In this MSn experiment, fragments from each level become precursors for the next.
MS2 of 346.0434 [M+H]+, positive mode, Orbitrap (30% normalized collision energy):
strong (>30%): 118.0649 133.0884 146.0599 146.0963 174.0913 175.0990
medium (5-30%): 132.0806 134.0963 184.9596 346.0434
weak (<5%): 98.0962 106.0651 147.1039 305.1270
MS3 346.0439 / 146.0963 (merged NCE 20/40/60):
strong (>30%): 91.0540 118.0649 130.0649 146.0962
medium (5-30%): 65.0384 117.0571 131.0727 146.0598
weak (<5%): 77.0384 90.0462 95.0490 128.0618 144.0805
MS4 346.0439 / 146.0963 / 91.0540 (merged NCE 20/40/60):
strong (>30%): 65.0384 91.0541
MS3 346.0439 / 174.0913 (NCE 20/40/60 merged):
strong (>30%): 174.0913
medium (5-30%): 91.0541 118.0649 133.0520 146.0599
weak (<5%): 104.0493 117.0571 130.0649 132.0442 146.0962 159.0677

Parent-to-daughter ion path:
C17H17BrNO2+, minus C7H5BrO2 gives C10H12N+, minus C3H5N gives C7H7+
C17H17BrNO2+, minus C6H5BrO gives C11H12NO+
Suggest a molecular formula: C17H16BrNO2
Putative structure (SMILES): O=C(COc1ccc(Br)cc1)N1CCCc2ccccc21
What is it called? 1-[(4-bromophenoxy)acetyl]-1,2,3,4-tetrahydroquinoline
